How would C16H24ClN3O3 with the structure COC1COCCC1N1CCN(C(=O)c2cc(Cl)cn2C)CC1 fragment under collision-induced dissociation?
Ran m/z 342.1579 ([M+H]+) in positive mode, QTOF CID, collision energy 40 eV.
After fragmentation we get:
**w (up to 5%)** 83.050, 211.064, 87.000
**m (5 to 30%)** 85.065, 114.011
**s (over 30%)** 142.006
CCS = 186.2
